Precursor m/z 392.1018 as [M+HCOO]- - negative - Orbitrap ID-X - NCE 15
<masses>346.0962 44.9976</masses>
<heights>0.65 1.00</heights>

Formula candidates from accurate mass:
C17H18ClN3O3 (-0.2 ppm), C14H21NO7S (-0.8 ppm), C9H16F3N5O6 (-4.8 ppm); 37 CHNOPSFCl formulas within 5 ppm
State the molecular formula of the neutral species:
C17H18ClN3O3
Formula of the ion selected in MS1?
C18H19ClN3O5-
Fragment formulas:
346.0962 C17H17ClN3O3-
Can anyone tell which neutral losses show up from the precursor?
CH2O2 (formic acid from the adduct) to 346.0962
Structure, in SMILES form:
CCOc1ccc(C(=O)NCCNC(=O)c2ccccn2)cc1Cl
